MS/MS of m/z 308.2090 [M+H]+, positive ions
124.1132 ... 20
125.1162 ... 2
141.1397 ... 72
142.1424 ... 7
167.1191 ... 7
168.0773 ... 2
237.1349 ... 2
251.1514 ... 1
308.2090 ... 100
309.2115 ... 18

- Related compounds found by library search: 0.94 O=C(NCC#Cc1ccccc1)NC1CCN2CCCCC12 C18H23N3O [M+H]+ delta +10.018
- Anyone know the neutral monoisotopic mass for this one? 307.2008
- Write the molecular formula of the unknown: C15H25N5O2
- Assign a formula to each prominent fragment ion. 167.1191 C9H15N2O+; 141.1397 C8H17N2+; 124.1132 C8H14N+
- Inferred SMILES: N(C(=O)Nc1cnn(CCOC)c1)C1CN(C2CC2)CC1C
- Instrument: Bruker timsTOF Pro 2
- CE: 20 eV
- Collision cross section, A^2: 176.6
